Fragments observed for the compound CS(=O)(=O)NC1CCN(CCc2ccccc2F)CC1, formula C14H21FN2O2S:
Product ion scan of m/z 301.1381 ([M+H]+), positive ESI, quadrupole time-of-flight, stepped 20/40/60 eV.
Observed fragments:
tall (30-100%): m/z 103.0551, 123.0614 [C8H8F+], 206.1347 [C13H17FN+], 301.1386 [C14H22FN2O2S+]
medium (5-30%): m/z 77.0389 [C6H5+]
